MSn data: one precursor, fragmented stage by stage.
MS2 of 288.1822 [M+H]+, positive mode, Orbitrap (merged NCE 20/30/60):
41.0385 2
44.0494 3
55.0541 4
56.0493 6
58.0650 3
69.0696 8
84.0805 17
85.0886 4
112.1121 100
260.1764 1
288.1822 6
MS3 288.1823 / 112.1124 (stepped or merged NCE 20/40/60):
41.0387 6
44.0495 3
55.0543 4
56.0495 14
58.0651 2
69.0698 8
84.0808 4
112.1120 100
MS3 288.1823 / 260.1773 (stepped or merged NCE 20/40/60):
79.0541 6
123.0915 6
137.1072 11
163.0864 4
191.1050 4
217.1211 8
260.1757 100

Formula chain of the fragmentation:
C15H22N5O+, minus C8H8N4O gives C7H14N+
C15H22N5O+, minus N2 gives C15H22N3O+
Formula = C15H21N5O
Smiles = OCc1cccc(-c2cn(CCN3CCCCC3)nn2)n1
